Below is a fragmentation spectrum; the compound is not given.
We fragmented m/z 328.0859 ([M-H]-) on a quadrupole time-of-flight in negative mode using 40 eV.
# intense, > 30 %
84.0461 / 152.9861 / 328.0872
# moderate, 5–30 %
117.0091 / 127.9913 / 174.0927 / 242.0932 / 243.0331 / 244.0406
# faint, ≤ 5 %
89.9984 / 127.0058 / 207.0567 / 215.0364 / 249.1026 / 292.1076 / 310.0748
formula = C17H16ClN3O2
name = N-(5-chloropyridin-2-yl)-3-[(2-oxopyrrolidin-1-yl)methyl]benzamide
smiles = c1cc(CN2CCCC2=O)cc(C(=O)Nc2ccc(Cl)cn2)c1
